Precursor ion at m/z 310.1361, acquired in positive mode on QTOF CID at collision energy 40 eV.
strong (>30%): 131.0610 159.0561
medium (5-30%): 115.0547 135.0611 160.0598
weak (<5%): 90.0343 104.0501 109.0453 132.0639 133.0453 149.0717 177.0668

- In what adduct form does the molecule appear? [M+H]+
- Molecular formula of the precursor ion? C18H17FN3O+
- Annotate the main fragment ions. 159.0561 C9H7N2O+, 135.0611 C9H8F+, 115.0547 C9H7+
- Which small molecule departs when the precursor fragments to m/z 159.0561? C9H10FN
- Elemental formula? C18H16FN3O
- Name: N-[(1R,2S)-2-(4-fluorophenyl)cyclopropyl]-2-methyl-1H-1,3-benzodiazole-4-carboxamide
- Structure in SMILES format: Cc1nc2c(C(=O)NC3CC3c3ccc(F)cc3)cccc2[nH]1
